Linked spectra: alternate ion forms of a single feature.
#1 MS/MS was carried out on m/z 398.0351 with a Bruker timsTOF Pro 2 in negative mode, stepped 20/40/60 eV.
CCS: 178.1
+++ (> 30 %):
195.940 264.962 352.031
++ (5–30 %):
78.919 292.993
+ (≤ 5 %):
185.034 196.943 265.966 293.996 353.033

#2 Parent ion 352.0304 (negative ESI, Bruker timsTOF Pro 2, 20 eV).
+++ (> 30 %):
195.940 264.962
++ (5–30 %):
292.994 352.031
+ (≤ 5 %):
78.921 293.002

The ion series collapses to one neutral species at 353.0369 from 398.0351 as [M+HCOO]-; 353.0377 from 352.0304 as [M-H]-.
1. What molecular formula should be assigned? C14H16BrN3O3
2. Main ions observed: from the [M-H]- precursor, 292.994 C12H10BrN2O2-, 264.962 C10H6BrN2O2-, 195.940 C7H3BrNO-
3. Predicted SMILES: NC(=O)CC1(O)CCCN(c2noc3ccc(Br)cc23)C1
